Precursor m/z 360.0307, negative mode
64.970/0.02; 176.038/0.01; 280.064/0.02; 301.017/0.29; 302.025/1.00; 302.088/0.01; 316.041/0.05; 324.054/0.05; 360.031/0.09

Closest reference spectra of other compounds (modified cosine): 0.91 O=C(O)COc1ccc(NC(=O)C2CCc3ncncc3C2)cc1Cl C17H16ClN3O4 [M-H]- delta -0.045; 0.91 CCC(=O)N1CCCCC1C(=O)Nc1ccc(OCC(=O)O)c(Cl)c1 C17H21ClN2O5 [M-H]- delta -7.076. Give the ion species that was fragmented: [M-H]-. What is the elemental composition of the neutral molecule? C14H16ClNO6S. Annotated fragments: 316.041 C13H15ClNO4S-; 302.025 C12H13ClNO4S-; 301.017 C12H12ClNO4S-. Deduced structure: O=C(O)COc1ccc(NC(=O)CC2CCS(=O)(=O)C2)cc1Cl. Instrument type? Orbitrap ID-X. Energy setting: NCE 20.
